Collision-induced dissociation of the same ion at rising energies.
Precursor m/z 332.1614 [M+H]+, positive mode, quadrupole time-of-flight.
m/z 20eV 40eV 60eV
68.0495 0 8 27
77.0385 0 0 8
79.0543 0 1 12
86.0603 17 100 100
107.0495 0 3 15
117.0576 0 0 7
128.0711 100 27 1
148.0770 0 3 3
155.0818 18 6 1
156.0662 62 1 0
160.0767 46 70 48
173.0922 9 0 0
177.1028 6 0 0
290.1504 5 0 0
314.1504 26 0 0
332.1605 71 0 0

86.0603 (C4H8NO+) becomes the base peak at high energy, while 128.0711 (C6H10NO2+) holds that role at low energy.
Give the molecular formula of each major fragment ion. 314.1504 C17H20N3O3+; 160.0767 C10H10NO+; 156.0662 C7H10NO3+; 155.0818 C7H11N2O2+; 128.0711 C6H10NO2+; 86.0603 C4H8NO+; 68.0495 C4H6N+
So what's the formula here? C17H21N3O4
Output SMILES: CC(=O)N1CC(O)CC1C(=O)NCCc1nc2c(C)cccc2o1
Which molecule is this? (2R,4R)-1-acetyl-4-hydroxy-N-[2-(4-methyl-1,3-benzoxazol-2-yl)ethyl]pyrrolidine-2-carboxamide
